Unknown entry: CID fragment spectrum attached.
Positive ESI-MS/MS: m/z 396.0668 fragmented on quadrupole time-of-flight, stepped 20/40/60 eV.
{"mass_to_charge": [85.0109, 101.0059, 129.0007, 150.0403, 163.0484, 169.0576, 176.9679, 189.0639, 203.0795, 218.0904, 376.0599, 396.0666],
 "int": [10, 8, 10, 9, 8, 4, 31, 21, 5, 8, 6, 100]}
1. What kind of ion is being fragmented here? [M+H]+
2. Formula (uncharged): C14H16F3N3O3S2
3. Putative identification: 3-methoxy-N-{[2-(trifluoromethyl)-5H,6H,7H,8H-imidazo[1,2-a]pyridin-6-yl]methyl}thiophene-2-sulfonamide
4. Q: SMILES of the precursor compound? C1CC(CNS(=O)(=O)c2sccc2OC)Cn2cc(C(F)(F)F)nc21
